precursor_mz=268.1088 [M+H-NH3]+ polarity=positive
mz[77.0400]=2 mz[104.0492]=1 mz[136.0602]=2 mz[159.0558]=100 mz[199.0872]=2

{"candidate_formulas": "C15H16N4O2 (+2.6 ppm), C10H17ClN8 (+5.6 ppm), C8H21FN6S2 (+9.7 ppm); 25 CHNOPSFCl formulas within 10 ppm", "formula": "C15H16N4O2", "precursor_ion": "C15H14N3O2+", "fragments": "159.0558 C9H7N2O+", "smiles": "Cn1nc(C(=O)N2CC3CC2(C(N)=O)C3)c2ccccc21", "instrument": "Bruker timsTOF Pro 2", "collision_energy": "40 eV", "ccs": "165.5"}
